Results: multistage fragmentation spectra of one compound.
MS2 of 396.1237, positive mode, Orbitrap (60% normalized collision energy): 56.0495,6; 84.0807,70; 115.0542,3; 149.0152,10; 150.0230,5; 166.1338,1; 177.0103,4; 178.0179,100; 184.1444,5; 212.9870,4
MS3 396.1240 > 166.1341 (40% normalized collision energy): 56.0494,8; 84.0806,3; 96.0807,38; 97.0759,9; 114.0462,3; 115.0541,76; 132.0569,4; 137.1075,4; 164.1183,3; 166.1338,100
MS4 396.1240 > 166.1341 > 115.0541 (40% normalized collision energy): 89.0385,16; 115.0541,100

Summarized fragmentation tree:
C19H24Cl2N3O2+ -(C10H8Cl2O2)-> C9H16N3+ -(H9N3)-> C9H7+
1. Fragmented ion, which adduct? [M+H]+
2. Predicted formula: C19H23Cl2N3O2
3. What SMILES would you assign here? O=C(C1CC1c1ccc(Cl)cc1Cl)N1CCCC(N2CCNCC2=O)C1
